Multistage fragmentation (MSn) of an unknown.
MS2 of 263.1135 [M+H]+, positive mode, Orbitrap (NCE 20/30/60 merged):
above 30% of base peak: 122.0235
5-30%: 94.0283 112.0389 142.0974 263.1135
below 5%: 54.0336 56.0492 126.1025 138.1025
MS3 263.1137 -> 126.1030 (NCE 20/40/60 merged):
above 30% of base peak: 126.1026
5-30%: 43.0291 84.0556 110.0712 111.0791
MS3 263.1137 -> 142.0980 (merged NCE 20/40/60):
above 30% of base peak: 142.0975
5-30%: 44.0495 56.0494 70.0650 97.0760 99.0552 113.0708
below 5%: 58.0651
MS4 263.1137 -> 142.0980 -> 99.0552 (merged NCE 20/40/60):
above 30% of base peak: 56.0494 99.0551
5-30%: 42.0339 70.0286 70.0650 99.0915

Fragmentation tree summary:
C12H15N4O3+ -(C6H3NO3)-> C6H12N3+
C12H15N4O3+ -(C6H3NO2)-> C6H12N3O+ -(C2H5N)-> C4H7N2O+
- Formula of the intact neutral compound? C12H14N4O3
- Compound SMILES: O=C(c1ccc(=O)[nH]c1)N1CCN2C(=O)NCC2C1
